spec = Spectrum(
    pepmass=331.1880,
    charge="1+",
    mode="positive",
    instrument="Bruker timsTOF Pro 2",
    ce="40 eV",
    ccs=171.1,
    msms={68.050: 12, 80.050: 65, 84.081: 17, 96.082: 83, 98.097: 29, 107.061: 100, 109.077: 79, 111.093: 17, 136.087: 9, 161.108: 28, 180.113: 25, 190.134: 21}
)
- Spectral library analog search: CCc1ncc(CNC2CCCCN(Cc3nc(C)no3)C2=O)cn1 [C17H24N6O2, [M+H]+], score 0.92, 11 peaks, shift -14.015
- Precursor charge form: [M+H]+
- State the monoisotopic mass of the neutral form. 330.1804
- Formula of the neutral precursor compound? C16H22N6O2
- Annotate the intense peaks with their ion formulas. 109.077 C6H9N2+, 107.061 C6H7N2+, 98.097 C6H12N+, 96.082 C6H10N+, 80.050 C5H6N+
- Suggested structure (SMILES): Cc1ncc(CNC2CCCCN(Cc3nc(C)no3)C2=O)cn1
